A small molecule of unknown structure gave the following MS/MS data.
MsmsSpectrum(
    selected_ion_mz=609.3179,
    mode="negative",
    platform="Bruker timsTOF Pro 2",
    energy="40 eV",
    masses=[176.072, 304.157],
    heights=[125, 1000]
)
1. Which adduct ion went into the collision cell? [2M-H]-
2. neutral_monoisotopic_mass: 305.1627
3. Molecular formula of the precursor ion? C34H45N2O8-
4. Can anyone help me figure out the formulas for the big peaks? 304.157 C17H22NO4-; 176.072 C10H10NO2-
5. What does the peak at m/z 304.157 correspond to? C17H22NO4-
6. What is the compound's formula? C17H23NO4
7. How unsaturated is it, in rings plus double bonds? 7
8. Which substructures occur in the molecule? carboxylic acid, amide, benzene ring
9. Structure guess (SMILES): CCC(CC)(CNC(=O)c1ccc2c(c1)CCOC2)C(=O)O
